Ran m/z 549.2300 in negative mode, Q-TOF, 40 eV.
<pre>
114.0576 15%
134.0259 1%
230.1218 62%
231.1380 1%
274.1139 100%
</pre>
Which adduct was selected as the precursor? [2M-H]-. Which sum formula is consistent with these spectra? C12H21NO4S. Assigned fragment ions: 230.1218 C11H20NO2S-, 114.0576 C5H8NO2-. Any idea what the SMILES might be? O=C(O)C1CCN(S(=O)(=O)CC2CCCCC2)C1.
